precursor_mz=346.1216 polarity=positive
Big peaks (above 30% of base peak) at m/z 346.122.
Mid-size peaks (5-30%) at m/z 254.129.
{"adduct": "[M+H]+", "formula": "C17H19N3O3S", "fragments": "254.129 C15H16N3O+", "smiles": "Cc1ccc(CC(=O)Nc2cccc(N3CCCS3(=O)=O)c2)cn1", "instrument": "Orbitrap ID-X", "collision_energy": "20% (normalized)"}
